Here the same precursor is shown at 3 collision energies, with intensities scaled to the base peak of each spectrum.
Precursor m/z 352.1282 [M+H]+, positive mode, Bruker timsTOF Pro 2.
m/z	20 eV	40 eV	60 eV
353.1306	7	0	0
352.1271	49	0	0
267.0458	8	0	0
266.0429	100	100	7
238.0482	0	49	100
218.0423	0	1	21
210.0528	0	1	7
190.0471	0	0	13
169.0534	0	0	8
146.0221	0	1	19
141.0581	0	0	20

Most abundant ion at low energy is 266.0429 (C13H7F3NO2+); at high energy it is 238.0482 (C12H7F3NO+).
1. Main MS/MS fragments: 266.0429 C13H7F3NO2+; 238.0482 C12H7F3NO+; 146.0221 C6H3F3N+
2. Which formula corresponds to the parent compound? C17H16F3N3O2
3. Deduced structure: NC1CCN(C(=O)c2ccc(Oc3ccc(C(F)(F)F)cn3)cc2)C1
4. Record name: 1-(4-{[5-(trifluoromethyl)pyridin-2-yl]oxy}benzoyl)pyrrolidin-3-amine
